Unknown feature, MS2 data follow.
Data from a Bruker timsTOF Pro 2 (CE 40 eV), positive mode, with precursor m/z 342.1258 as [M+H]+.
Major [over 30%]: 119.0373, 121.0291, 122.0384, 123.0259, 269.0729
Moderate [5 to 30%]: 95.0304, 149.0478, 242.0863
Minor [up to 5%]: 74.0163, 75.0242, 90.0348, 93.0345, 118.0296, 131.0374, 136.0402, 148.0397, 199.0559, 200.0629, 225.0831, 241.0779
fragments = 123.0259 C7H4FO+; 122.0384 C7H5FN+; 95.0304 C6H4F+
formula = C18H16FN3O3
name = 4-fluoro-N-{4-[4-(propan-2-yloxy)phenyl]-1,2,5-oxadiazol-3-yl}benzamide
smiles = CC(C)Oc1ccc(-c2nonc2NC(=O)c2ccc(F)cc2)cc1
